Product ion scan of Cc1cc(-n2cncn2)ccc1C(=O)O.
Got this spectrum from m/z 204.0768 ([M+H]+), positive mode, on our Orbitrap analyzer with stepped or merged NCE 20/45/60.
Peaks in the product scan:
x=70.0396 y=5 / x=77.0382 y=6 / x=79.0539 y=16 / x=91.0539 y=6 / x=95.0488 y=19 / x=105.0444 y=4 / x=118.0523 y=3 / x=204.0767 y=100.
